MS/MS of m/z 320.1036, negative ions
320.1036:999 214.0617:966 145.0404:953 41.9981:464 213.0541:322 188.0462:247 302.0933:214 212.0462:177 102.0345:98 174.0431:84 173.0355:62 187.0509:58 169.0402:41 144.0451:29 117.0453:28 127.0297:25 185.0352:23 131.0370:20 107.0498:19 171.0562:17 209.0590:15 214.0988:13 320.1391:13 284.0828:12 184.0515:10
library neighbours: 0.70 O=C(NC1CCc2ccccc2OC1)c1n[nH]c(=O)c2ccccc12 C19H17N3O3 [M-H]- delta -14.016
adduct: [M-H]-
candidate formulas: C15H19ClF3NO (+0.5 ppm), C14H19F3NO2P (+1.0 ppm), C18H15N3O3 (-1.4 ppm), C10H17ClFN7O2 (-2.3 ppm); 24 CHNOPSFCl formulas within 5 ppm
formula: C18H15N3O3
precursor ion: C18H14N3O3-
fragments: 214.0617 C11H8N3O2-; 213.0541 C11H7N3O2-; 188.0462 C9H6N3O2-; 145.0404 C8H5N2O-; 41.9981 CNO-
smiles: O=C(NC1COc2ccccc2C1)c1n[nH]c(=O)c2ccccc12
name: N-(3,4-dihydro-2H-1-benzopyran-3-yl)-4-oxo-3,4-dihydrophthalazine-1-carboxamide
instrument: Orbitrap ID-X
collision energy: stepped or merged NCE 20/30/60
